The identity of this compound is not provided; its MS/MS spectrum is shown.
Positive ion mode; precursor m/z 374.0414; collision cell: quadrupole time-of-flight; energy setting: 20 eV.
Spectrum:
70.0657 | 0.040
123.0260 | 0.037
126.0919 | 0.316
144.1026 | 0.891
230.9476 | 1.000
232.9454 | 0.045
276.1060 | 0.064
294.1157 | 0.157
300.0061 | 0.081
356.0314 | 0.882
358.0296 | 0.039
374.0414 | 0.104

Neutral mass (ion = [M+H]+): 374.0414 - 1.0073 = 373.0341 Da.
Elemental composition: C15H20BrNO3S, -1.6 ppm, RDBE 6.
Here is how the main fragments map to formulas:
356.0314 C15H19BrNO2S+, loss of water (H2O)
300.0061 C12H15BrNOS+, loss of C3H6O2 (methyl acetate or propionic acid)
294.1157 C15H20NO3S+, loss of hydrogen bromide (BrH)
276.1060 C15H18NO2S+, loss of BrH3O
230.9476 C8H8BrOS+, loss of C7H13NO2
144.1026 C7H14NO2+, loss of C8H7BrOS
126.0919 C7H12NO+, loss of C8H9BrO2S
123.0260 C7H7S+, loss of C8H14BrNO3
70.0657 C4H8N+, loss of C11H13BrO3S
Fragment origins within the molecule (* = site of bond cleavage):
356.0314 *C(=O)C(C)CN(C(=O)CCCc1ccc(Br)s1)C1CC1
300.0061 *CN(C(=O)CCCc1ccc(Br)s1)C1CC1
294.1157 *c1ccc(CCCC(=O)N(CC(C)C(=O)O)C2CC2)s1
276.1060 *C(=O)C(C)CN(C(=O)CCCc1ccc(*)s1)C1CC1
The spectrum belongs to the C15H20BrNO3S compound CC(CN(C(=O)CCCc1ccc(Br)s1)C1CC1)C(=O)O.
